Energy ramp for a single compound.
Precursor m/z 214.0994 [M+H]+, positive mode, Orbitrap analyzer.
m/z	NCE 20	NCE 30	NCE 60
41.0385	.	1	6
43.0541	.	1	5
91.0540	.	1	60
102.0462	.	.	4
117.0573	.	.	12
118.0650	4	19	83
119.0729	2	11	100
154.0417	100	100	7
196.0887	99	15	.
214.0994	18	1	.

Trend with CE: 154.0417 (C8H9ClN+) dominant early, 119.0729 (C8H9N+) dominant late.
Peak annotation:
196.0887 C11H15ClN+, 154.0417 C8H9ClN+, 119.0729 C8H9N+, 118.0650 C8H8N+, 117.0573 C8H7N+, 91.0540 C7H7+
Candidate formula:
C11H16ClNO
Structural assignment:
CC(C)NCC(O)c1ccccc1Cl
What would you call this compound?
Clorprenaline
